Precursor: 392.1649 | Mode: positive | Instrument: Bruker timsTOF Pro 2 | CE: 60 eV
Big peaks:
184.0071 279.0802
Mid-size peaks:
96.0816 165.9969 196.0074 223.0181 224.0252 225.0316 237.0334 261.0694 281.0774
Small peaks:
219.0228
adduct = [M+H]+
formula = C19H25N3O4S
groups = ester; amide; thiophene; pyrimidine
smiles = Cc1c(C(=O)OCC(=O)NC(C)(C)C)sc2nc3n(c(=O)c12)CCCCC3
